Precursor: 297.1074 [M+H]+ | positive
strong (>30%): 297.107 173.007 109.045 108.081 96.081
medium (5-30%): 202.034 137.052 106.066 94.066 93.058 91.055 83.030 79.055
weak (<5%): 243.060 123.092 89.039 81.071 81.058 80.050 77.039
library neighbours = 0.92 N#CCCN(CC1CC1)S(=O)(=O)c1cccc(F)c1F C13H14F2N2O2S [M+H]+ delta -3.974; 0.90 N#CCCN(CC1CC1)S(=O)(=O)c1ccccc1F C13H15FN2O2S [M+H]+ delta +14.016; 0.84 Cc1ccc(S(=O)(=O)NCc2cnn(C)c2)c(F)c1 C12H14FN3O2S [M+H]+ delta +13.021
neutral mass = 296.0995
candidate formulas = C16H21ClOS (-0.1 ppm), C14H17FN2O2S (+2.2 ppm), C15H18FO3P (+8.0 ppm), C7H17F4N4O2P (-8.1 ppm); 39 CHNOPSFCl formulas within 10 ppm
formula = C14H17FN2O2S
fragments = 202.034 C8H9FNO2S+, 173.007 C7H6FO2S+, 109.045 C7H6F+, 106.066 C7H8N+, 96.081 C6H10N+
diagnostic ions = 109.045 = fluorobenzyl
smiles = Cc1ccc(S(=O)(=O)N(CCC#N)CC2CC2)cc1F
instrument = Bruker timsTOF Pro 2
collision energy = 20/40/60 eV combined
ccs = 174.9
